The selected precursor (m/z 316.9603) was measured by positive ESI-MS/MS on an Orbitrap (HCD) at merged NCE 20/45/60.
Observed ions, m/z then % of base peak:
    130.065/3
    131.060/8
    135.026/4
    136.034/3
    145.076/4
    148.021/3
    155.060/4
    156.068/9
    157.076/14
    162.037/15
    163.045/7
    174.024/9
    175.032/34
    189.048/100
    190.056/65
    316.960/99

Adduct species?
[M+H]+
Formula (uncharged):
C10H9IN2S
Which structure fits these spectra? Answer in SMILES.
c1cncnc1-c1c(C)sc(C)c1I
